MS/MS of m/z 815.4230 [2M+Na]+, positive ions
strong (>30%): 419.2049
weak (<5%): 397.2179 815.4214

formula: C22H28N4O3
fragments: 419.2049 C22H28N4NaO3+
instrument: Bruker timsTOF Pro 2
collision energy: 20 eV
ccs: 271.7
